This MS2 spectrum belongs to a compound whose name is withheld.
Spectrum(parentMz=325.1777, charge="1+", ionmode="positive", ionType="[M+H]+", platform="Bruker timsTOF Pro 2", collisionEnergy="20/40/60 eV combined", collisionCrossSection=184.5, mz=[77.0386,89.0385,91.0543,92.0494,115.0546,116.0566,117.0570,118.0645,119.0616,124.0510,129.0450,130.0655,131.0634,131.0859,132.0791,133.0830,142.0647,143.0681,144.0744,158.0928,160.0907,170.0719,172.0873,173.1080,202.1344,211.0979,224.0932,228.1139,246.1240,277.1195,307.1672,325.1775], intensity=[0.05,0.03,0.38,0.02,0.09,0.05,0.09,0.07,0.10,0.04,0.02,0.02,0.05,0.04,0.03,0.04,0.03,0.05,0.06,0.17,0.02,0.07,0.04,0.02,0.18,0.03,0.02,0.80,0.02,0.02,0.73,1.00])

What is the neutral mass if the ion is [M+H]+? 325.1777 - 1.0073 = 324.1704 Da.
Only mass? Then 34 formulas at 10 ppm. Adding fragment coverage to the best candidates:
C19H23F3O +1.0 ppm, 77%
C17H20N6O +1.7 ppm, 96%
C21H24O3 -6.5 ppm, 79%
Flag: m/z 211.0979 has no C21H24O3-derived formula; C17H20N6O gives C12H11N4+.
C17H20N6O was retained as the molecular formula: +1.7 ppm, RDBE 11, best fragment agreement.
Product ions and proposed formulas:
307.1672 C17H19N6+, loss of water (H2O)
228.1139 C13H14N3O+, loss of C4H7N3
202.1344 C12H16N3+, loss of C5H5N3O
170.0719 C10H8N3+, loss of C7H13N3O
124.0510 C5H6N3O+, loss of C12H15N3
91.0543 C7H7+, loss of C10H14N6O; benzyl/tropylium
77.0386 C6H5+, loss of C11H16N6O; phenyl
Everything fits Cc1nc(C(=O)Nc2ccn(C)n2)nn1-c1ccccc1C(C)C, a C17H20N6O molecule.
